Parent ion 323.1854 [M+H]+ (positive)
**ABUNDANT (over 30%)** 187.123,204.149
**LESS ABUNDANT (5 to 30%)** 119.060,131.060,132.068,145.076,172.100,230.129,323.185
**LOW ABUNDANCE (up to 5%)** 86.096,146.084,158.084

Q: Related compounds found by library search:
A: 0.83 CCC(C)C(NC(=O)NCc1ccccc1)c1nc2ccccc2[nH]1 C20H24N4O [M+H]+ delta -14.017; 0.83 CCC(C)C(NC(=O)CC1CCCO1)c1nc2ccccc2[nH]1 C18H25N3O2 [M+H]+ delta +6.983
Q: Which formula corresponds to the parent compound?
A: C19H22N4O
Q: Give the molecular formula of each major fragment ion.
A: 230.129 C13H16N3O+, 204.149 C12H18N3+, 187.123 C12H15N2+, 172.100 C11H12N2+, 145.076 C9H9N2+, 132.068 C8H8N2+, 131.060 C8H7N2+, 119.060 C7H7N2+
Q: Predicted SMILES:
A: c1cccc(NC(=O)NC(c2nc3ccccc3[nH]2)C(C)CC)c1
Q: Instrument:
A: Orbitrap ID-X
Q: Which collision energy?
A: stepped or merged NCE 20/30/60
